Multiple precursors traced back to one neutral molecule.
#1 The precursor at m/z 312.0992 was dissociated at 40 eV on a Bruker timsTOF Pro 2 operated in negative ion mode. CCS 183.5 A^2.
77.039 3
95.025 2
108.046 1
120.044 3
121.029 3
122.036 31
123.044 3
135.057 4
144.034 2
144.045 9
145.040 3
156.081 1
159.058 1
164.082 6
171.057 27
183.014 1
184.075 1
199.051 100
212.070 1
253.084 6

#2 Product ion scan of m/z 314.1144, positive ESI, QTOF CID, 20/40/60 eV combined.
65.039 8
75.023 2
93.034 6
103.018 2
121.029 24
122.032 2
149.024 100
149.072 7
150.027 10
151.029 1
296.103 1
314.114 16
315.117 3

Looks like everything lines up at 313.1065 from 312.0992 as [M-H]-; 313.1071 from 314.1144 as [M+H]+ neutral.
Formula: C16H15N3O4
Fragments: from the [M+H]+ precursor, 149.072 C8H9N2O+, 149.024 C8H5O3+, 121.029 C7H5O2+, 93.034 C6H5O+, 65.039 C5H5+
Smiles: Cc1noc(C23CC(CN2C(=O)c2ccc(C(=O)O)cc2)C3)n1
